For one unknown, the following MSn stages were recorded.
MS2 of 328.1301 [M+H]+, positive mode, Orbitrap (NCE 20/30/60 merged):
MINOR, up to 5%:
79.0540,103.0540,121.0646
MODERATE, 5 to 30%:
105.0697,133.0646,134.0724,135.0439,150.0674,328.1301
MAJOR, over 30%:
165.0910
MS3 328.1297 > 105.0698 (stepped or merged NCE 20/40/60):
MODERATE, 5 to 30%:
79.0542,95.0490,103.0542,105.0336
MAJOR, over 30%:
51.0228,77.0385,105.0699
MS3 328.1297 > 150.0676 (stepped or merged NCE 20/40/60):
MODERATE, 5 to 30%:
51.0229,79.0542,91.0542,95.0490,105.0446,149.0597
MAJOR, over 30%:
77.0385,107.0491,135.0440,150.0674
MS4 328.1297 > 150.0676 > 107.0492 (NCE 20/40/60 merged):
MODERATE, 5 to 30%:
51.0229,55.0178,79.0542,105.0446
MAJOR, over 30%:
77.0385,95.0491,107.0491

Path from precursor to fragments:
C17H18N3O4+ -(C9H9N3O4)-> C8H9+
C17H18N3O4+ -(C8H8N3O2)-> C9H10O2+ -(C2H3O)-> C7H7O+
Elemental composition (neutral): C17H17N3O4
In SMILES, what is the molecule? COc1ccc(CCn2c(=O)[nH]c3cccnc3c2=O)cc1OC
